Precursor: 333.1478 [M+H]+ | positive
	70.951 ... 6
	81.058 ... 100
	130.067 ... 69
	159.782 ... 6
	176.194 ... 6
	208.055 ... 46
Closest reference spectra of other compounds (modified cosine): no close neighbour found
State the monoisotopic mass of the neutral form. 332.1404
Which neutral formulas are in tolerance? C17H21ClN4O (+0.4 ppm), C12H26F2N2O2S2 (+0.4 ppm), C22H20O3 (-2.2 ppm), C16H25ClO5 (+4.4 ppm), C8H22F2N8S2 (+8.5 ppm); 62 CHNOPSFCl formulas within 10 ppm
Which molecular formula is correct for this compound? C17H21ClN4O
Structure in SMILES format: Cn1ccnc1CN1CCC(C(=O)Nc2ccccc2Cl)CC1
Instrument: Bruker timsTOF Pro 2
CE: 60 eV
CCS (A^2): 176.9
